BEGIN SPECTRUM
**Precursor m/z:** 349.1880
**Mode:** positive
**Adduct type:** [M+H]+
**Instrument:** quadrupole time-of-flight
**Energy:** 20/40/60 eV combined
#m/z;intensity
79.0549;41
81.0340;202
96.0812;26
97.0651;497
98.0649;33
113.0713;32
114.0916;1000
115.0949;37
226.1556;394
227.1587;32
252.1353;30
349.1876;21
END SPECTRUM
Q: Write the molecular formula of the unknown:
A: C17H24N4O4
Q: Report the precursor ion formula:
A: C17H25N4O4+
Q: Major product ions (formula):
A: 226.1556 C11H20N3O2+, 114.0916 C6H12NO+, 97.0651 C6H9O+
Q: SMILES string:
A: N(C(=O)NCc1ccoc1)C(c1nc(C(C)C)no1)C1CCOCC1
